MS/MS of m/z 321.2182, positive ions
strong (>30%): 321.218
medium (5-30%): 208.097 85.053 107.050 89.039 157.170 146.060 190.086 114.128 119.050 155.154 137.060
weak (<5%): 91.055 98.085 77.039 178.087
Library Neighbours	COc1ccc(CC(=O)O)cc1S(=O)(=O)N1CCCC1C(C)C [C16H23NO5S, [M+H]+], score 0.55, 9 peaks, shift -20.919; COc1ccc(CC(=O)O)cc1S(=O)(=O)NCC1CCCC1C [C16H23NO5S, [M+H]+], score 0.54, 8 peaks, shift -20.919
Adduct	[M+H]+
Formula	C18H28N2O3
Fragments	208.097 C11H14NO3+; 157.170 C9H21N2+; 107.050 C7H7O+; 89.039 C7H5+; 85.053 C4H7NO+
Diagnostic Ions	107.050 = hydroxybenzyl; 91.055 = benzyl/tropylium
Groups	amide; alcohol; tertiary amine; benzene ring; piperazine
Name	2-[4-(hydroxymethyl)phenoxy]-1-[4-methyl-2-(2-methylpropyl)piperazin-1-yl]ethan-1-one
Smiles	CC(C)CC1CN(C)CCN1C(=O)COc1ccc(CO)cc1
Instrument	Bruker timsTOF Pro 2
Collision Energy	stepped 20/40/60 eV
Ccs	177.7
